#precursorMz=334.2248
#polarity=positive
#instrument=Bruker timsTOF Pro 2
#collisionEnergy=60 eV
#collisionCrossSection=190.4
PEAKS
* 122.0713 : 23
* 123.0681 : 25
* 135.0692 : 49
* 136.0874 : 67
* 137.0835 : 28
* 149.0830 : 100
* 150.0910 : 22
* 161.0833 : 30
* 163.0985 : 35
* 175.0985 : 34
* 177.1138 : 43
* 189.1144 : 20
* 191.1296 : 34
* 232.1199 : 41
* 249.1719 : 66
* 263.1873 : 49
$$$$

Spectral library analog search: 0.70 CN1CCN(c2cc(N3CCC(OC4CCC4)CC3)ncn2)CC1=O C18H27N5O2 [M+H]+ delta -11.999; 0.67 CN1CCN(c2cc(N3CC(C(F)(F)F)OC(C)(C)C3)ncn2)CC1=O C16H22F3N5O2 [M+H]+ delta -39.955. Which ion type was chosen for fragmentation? [M+H]+. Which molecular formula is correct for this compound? C17H27N5O2. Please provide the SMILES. CCC1CN(c2cc(N3CCN(C)C(=O)C3)ncn2)CC(CC)O1.
